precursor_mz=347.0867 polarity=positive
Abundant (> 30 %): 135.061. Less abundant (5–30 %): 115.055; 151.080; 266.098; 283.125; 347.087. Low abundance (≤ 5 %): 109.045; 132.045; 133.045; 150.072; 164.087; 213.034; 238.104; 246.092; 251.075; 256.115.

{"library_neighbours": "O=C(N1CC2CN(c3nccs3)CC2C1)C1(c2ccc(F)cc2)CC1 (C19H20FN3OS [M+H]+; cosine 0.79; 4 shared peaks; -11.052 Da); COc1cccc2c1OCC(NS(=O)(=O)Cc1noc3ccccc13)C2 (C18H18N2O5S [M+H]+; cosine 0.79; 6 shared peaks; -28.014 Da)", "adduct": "[M+H]+", "formula": "C17H15FN2O3S", "fragments": "150.072 C9H9FN+, 135.061 C9H8F+, 133.045 C9H6F+, 109.045 C7H6F+", "smiles": "O=S(=O)(Cc1noc2ccccc12)NC1(c2ccccc2F)CC1", "instrument": "Bruker timsTOF Pro 2", "collision_energy": "20 eV", "ccs": "171.1"}
